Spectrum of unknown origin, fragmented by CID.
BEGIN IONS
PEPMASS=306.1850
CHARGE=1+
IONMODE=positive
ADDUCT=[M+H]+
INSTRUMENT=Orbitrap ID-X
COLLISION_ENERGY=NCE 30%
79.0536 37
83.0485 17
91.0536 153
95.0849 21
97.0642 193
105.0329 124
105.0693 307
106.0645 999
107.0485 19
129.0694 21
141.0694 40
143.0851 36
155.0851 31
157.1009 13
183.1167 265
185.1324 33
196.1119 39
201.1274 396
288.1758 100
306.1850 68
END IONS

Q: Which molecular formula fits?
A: C21H23NO
Q: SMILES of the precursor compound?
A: CC12CCCC(=O)C1C(c1ccccc1)NC2c1ccccc1
